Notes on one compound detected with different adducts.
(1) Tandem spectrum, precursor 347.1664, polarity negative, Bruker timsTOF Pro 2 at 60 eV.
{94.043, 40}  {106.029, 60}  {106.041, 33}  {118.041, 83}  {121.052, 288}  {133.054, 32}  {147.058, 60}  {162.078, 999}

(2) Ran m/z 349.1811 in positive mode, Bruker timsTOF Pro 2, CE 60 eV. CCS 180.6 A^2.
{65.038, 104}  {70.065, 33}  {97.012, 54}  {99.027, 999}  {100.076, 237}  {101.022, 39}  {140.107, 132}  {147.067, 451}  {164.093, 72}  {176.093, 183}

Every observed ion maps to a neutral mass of 348.1737 from 347.1664 as [M-H]-, 348.1738 from 349.1811 as [M+H]+.
Q: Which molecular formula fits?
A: C16H24N6OS
Q: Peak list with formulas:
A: from the [M-H]- precursor, 162.078 C7H8N5-, 118.041 C6H4N3-
Q: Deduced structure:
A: Cc1nc(NCC2(N3CCOCC3)CCSC2)c2cnn(C)c2n1
